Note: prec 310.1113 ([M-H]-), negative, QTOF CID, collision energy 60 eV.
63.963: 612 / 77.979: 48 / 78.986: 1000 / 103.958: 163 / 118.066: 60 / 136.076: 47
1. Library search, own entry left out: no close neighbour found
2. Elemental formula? C15H21NO4S
3. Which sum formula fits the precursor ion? C15H20NO4S-
4. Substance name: 2-(cyclopentanesulfonyl)-N-[4-(2-hydroxyethyl)phenyl]acetamide
5. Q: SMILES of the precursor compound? O=C(CS(=O)(=O)C1CCCC1)Nc1ccc(CCO)cc1
